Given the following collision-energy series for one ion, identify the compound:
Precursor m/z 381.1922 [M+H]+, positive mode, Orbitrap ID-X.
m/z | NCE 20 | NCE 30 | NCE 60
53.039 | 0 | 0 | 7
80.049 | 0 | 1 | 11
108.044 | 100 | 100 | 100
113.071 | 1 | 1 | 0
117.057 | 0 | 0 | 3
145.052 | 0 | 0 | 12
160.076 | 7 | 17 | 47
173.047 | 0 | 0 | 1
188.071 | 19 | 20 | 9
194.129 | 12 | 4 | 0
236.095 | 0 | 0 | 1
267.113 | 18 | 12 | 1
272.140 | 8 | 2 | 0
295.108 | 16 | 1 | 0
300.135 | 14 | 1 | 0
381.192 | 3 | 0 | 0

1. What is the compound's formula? C21H24N4O3
2. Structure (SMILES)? COc1ccc2[nH]cc(CC(=O)N3CCN(C(=O)c4cccn4C)CC3)c2c1
